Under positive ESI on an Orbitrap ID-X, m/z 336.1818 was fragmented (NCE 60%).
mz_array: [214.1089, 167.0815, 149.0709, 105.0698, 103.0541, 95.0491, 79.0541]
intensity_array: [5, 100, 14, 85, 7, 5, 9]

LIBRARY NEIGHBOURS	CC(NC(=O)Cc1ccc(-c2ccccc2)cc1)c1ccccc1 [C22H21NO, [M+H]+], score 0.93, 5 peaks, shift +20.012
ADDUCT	[M+H]+
CANDIDATE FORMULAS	C19H21N5O (-0.3 ppm), C15H26FNO6 (+0.3 ppm), C14H21F4N5 (+3.6 ppm), C8H24ClF2N9O (-4.5 ppm); 13 CHNOPSFCl formulas within 5 ppm
FORMULA	C19H21N5O
PRECURSOR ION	C19H22N5O+
FRAGMENTS	214.1089 C11H12N5+; 149.0709 C8H9N2O+; 105.0698 C8H9+; 103.0541 C8H7+; 79.0541 C6H7+
RDBE	12
GROUPS	amide, benzene ring, pyrazole
SMILES	c1cccc(C(C)n2ccc(NC(=O)c3n[nH]c4c3CCCC4)n2)c1
